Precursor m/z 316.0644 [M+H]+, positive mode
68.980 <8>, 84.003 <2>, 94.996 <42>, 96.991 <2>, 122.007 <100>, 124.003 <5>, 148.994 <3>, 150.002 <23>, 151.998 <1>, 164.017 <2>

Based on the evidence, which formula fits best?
C16H13NO4S
For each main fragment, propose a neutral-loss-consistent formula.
150.002 C7H4NOS+, 124.003 C5H2NO3+, 122.007 C6H4NS+
List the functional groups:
ester; methoxy; benzene ring; thiophene
Putative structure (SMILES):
COc1ccc(OC(=O)c2nc(-c3cccs3)oc2C)cc1
Instrument:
Bruker timsTOF Pro 2
Energy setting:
60 eV
CCS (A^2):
176.2
